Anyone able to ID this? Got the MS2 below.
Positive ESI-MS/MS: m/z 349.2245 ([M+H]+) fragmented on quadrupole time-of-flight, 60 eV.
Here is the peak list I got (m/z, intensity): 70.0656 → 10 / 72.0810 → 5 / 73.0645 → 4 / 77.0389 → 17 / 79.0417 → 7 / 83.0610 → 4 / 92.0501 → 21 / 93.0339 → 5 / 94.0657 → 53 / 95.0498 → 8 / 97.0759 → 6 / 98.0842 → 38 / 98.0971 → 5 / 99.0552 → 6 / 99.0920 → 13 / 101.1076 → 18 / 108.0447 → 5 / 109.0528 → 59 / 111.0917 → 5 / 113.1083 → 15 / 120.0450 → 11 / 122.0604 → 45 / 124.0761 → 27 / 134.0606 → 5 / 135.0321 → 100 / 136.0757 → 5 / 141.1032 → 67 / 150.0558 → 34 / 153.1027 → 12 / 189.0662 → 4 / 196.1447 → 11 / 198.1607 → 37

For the [M+H]+ case the neutral comes to 349.2245 - 1.0073 = 348.2172 Da.
Searched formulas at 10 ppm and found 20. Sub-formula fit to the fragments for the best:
C11H28N10OS +1.1 ppm, 98%
C18H28N4O3 +3.1 ppm, 100%
C12H29N8O2P +6.1 ppm, 92%
C11H25FN10O2 +7.5 ppm, 92%
On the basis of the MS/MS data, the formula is C18H28N4O3 (+3.1 ppm; 7 rings and double bonds).
Observed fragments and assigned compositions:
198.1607 C10H20N3O+, loss of C8H9NO2
141.1032 C7H13N2O+, loss of C11H16N2O2
122.0604 C7H8NO+, loss of C11H21N3O2
98.0842 C5H10N2+, loss of C13H19N2O3
94.0657 C6H8N+, loss of C12H21N3O3
Cleaved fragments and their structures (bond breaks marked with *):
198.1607 *C(=O)NCC(C)CN1CCN(C)CC1
122.0604 *Nc1ccccc1OC
98.0842 *N1CCN(C)CC1
94.0657 *Nc1ccccc1*
Matched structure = N-(2-methoxyphenyl)-N'-[2-methyl-3-(4-methylpiperazin-1-yl)propyl]ethanediamide, C18H28N4O3, COc1ccccc1NC(=O)C(=O)NCC(C)CN1CCN(C)CC1
